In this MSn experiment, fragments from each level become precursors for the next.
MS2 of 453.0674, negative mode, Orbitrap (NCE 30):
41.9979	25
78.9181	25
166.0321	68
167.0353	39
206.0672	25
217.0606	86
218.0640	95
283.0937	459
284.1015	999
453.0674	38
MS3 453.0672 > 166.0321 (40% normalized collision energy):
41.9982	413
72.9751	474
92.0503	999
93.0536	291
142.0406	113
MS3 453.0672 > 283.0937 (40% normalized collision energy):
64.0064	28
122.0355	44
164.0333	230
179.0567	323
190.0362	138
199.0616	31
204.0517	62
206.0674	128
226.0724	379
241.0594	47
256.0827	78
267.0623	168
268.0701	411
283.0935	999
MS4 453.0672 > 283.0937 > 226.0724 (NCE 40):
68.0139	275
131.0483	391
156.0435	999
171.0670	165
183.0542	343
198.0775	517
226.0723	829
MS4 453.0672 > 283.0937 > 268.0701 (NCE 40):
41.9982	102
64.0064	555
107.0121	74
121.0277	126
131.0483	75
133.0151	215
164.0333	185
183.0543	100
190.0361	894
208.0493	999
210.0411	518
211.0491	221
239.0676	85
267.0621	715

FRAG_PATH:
C20H18BrN6O2- -(C7H7Br)-> C13H11N6O2- -(C2H3NO)-> C11H8N5O-
C20H18BrN6O2- -(C7H7Br)-> C13H11N6O2- -(CH3)-> C12H8N6O2-
Question: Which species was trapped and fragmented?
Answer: [M-H]-
Question: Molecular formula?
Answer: C20H19BrN6O2
Question: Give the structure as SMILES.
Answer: Cn1c(=O)c2c(nc(NCc3cccnc3)n2Cc2cccc(Br)c2)n(C)c1=O
Question: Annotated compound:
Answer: 7-[(3-bromophenyl)methyl]-1,3-dimethyl-8-(3-pyridinylmethylamino)purine-2,6-dione
